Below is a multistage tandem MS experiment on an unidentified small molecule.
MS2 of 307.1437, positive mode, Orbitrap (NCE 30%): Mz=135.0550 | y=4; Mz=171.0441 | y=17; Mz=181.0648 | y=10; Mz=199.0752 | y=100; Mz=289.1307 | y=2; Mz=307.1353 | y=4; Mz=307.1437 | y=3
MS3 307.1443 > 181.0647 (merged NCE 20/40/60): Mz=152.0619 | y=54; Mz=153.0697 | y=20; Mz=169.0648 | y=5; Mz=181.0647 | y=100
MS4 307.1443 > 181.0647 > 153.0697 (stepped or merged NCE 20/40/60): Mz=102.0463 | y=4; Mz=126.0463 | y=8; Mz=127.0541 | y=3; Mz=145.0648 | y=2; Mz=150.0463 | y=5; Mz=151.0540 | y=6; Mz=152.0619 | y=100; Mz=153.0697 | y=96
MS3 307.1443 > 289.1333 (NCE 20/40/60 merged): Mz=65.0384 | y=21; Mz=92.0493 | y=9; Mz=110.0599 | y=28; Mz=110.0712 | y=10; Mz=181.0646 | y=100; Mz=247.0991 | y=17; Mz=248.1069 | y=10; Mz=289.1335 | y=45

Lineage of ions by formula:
C19H19N2O2+ -(C6H10N2O)-> C13H9O+ -(CO)-> C12H9+
C19H19N2O2+ -(H2O)-> C19H17N2O+
Question: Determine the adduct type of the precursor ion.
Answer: [M+H]+
Question: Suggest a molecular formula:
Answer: C19H18N2O2
Question: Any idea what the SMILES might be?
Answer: CCOc1ccc2ccccc2c1C(=O)Nc1cc(C)ccn1
